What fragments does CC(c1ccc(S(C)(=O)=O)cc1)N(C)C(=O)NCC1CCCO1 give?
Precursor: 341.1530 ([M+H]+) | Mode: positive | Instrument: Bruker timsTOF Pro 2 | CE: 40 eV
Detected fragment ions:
77.039:3 85.065:5 91.054:4 93.070:6 102.091:5 103.054:5 104.062:5 121.065:100 183.048:33 185.046:3
